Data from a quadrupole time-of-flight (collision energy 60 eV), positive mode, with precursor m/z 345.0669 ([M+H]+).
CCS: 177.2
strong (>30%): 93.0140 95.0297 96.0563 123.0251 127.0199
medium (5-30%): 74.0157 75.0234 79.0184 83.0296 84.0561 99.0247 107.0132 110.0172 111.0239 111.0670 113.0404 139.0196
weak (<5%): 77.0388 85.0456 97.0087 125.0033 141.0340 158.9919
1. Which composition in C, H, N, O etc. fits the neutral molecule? C12H13FN4O5S
2. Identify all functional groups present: carboxylic acid, sulfonamide, benzene ring, aryl fluoride
3. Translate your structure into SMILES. C(NS(=O)(=O)c1ccc(OCC(=O)O)c(F)c1)c1ncnn1C
4. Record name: 2-(2-fluoro-4-{[(1-methyl-1H-1,2,4-triazol-5-yl)methyl]sulfamoyl}phenoxy)acetic acid
